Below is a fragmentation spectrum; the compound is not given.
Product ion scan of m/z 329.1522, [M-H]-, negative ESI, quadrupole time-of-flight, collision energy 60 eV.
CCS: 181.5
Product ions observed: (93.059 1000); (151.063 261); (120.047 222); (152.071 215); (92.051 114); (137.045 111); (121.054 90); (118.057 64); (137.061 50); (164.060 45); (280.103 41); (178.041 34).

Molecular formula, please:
C18H22N2O4
Give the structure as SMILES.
COC(=O)c1[nH]c(C)c(C(=O)NCCc2ccccc2OC)c1C
